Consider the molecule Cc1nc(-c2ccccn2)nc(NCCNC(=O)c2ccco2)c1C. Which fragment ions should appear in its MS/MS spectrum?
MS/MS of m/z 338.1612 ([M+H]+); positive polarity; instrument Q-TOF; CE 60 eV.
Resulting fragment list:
strong (>30%): 95.013 105.045
medium (5-30%): 143.061 201.114 184.087 138.056
weak (<5%): 78.034 227.130 80.050 211.099 131.061
